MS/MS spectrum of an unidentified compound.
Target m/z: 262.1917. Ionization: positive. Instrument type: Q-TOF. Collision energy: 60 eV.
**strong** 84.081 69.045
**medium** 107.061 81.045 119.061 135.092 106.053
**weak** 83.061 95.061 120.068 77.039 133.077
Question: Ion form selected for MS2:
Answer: [M+H]+
Question: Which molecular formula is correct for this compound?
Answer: C15H23N3O
Question: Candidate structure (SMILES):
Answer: O=C(CCC1CCC1)N1CCCCC1c1ncc[nH]1
